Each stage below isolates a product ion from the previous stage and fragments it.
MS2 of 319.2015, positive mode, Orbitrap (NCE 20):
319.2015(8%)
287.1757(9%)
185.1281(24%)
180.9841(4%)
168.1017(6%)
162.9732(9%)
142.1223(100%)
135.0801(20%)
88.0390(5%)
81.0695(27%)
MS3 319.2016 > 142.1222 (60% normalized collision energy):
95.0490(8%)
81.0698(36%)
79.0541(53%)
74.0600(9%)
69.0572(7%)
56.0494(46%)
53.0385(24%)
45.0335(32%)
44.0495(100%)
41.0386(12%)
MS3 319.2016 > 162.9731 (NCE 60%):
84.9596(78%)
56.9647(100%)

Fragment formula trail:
C18H27N2O3+ -(C10H11NO2)-> C8H16NO+
PRECURSOR_TYPE: [M+H]+
Proposed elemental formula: C18H26N2O3
Structure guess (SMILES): COCC(NC(=O)N1CCOCC2(CCC2)C1)c1ccccc1
